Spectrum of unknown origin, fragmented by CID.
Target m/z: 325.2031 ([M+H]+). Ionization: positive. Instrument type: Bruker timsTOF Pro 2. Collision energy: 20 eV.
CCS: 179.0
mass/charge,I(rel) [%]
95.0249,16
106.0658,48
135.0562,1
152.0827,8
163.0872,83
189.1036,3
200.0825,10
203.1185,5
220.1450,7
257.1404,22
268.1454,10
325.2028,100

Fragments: 257.1404 C14H17N4O+, 200.0825 C11H10N3O+, 163.0872 C9H11N2O+, 106.0658 C7H8N+, 95.0249 C4H3N2O+
Formula: C19H24N4O
Rdbe: 10
Groups: amide; pyridine; pyrazole
Smiles: CC(c1ccccn1)N(C(=O)c1ccnn1C1CCCC1)C1CC1
Name: 1-cyclopentyl-N-cyclopropyl-N-[1-(pyridin-2-yl)ethyl]-1H-pyrazole-5-carboxamide
